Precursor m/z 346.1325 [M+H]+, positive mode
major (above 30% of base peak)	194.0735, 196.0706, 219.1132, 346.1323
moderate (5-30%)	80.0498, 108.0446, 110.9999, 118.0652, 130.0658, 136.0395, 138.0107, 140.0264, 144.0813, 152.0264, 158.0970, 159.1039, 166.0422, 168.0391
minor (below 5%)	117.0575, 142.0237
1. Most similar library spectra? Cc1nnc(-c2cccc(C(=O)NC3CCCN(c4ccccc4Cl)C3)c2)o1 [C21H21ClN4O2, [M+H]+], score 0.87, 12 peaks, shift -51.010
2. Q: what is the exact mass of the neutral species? 345.1244
3. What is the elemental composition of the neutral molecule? C18H20ClN3O2
4. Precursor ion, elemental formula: C18H21ClN3O2+
5. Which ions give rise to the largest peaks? 219.1132 C12H15N2O2+; 194.0735 C11H13ClN+; 166.0422 C9H9ClN+; 140.0264 C7H7ClN+; 138.0107 C7H5ClN+; 136.0395 C7H6NO2+; 108.0446 C6H6NO+; 80.0498 C5H6N+
6. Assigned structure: Cn1ccc(C(=O)NC2CCCN(c3ccccc3Cl)C2)cc1=O
7. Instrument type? Bruker timsTOF Pro 2
8. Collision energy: 20/40/60 eV combined
9. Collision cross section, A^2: 182.9
